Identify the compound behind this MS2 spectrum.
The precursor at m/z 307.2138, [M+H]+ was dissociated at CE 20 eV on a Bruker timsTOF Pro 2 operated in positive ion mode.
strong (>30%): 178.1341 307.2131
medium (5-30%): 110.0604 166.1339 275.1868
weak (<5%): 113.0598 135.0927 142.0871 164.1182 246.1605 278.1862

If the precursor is [M+H]+, then M = 307.2138 - 1.0073 = 306.2065 Da.
The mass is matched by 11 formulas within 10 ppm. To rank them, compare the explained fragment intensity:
C16H26N4O2 +3.1 ppm, 100%
C9H23FN10O +8.1 ppm, 94%
C14H31N2O3P -2.3 ppm, 90%
C15H31ClN2O2 -2.9 ppm, 64%
C16H26N4O2 accounts for m/z 142.0871 as C7H12NO2+, something the runner-up C9H23FN10O cannot do.
Scoring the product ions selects C16H26N4O2 (mass error +3.1 ppm, RDBE 6).
Can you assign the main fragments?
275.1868 C15H23N4O+, loss of methanol (CH4O)
178.1341 C10H16N3+, loss of C6H11NO2
166.1339 C9H16N3+, loss of C7H11NO2
164.1182 C9H14N3+, loss of C7H13NO2
142.0871 C7H12NO2+, loss of C9H15N3
110.0604 C6H8NO+, loss of C10H19N3O
The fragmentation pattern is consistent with COCC1(C(=O)N2CCC(c3cc(C)n[nH]3)CC2)CCNC1, formula C16H26N4O2.
